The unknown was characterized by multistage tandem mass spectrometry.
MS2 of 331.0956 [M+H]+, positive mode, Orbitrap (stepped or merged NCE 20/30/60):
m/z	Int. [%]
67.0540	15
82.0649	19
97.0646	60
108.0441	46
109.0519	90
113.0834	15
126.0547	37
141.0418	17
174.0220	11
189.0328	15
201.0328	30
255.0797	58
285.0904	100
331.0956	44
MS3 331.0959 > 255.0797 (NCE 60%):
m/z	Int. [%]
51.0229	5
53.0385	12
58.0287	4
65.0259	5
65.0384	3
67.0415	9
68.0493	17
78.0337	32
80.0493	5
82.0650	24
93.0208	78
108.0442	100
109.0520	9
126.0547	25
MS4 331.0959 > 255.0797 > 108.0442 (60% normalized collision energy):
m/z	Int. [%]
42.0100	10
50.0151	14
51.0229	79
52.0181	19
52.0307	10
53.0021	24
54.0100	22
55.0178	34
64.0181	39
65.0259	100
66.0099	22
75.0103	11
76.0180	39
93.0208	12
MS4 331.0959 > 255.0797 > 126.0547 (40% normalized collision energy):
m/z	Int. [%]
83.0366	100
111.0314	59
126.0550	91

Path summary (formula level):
C13H19N2O6S+ -(C2H4O3)-> C11H15N2O3S+ -(C5H9NO2S)-> C6H6NO+
C13H19N2O6S+ -(C2H4O3)-> C11H15N2O3S+ -(C5H7NOS)-> C6H8NO2+
formula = C13H18N2O6S
smiles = COc1cncc(S(=O)(=O)NCC2(C(=O)O)CCOCC2)c1
